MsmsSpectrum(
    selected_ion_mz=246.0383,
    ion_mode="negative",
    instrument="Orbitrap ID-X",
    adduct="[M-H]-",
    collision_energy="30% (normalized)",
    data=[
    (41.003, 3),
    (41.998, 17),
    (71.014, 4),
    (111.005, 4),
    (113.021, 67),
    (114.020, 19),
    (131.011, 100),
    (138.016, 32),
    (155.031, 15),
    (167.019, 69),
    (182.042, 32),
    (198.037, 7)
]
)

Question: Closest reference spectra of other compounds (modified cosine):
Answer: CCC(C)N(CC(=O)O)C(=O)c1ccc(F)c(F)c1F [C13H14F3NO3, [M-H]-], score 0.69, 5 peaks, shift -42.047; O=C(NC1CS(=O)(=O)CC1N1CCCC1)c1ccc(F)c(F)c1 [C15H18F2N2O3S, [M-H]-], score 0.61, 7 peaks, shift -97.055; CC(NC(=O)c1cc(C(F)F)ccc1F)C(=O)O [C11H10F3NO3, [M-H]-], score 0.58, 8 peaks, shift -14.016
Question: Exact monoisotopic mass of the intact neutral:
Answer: 247.0456
Question: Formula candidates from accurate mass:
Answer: C10H8F3NO3 (-0.2 ppm), C7H13Cl2F2N3 (+0.5 ppm), C8H13N3O2S2 (+2.7 ppm), C5H9ClF3N5O (+3.3 ppm); 15 CHNOPSFCl formulas within 5 ppm
Question: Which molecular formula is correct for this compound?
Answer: C10H8F3NO3
Question: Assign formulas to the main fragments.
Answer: 167.019 C8H3F2NO-; 131.011 C6H2F3-; 113.021 C6H3F2-
Question: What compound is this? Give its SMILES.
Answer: CC(NC(=O)c1ccc(F)c(F)c1F)C(=O)O
